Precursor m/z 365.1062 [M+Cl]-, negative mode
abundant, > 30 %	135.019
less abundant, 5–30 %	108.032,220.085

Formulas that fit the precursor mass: C14H18N8S (-2.2 ppm), C11H27N2O5PS (-3.1 ppm), C18H19FN2O3 (-3.5 ppm); 29 CHNOPSFCl formulas within 5 ppm. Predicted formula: C18H19FN2O3. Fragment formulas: 220.085 C11H12N2O3-; 135.019 C6H3N2O2-; 108.032 C5H4N2O-. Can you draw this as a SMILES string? O=C(Nc1ccc(=O)n(Cc2cccc(F)c2)c1)C1CCCOC1. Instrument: Orbitrap ID-X. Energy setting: NCE 60%.
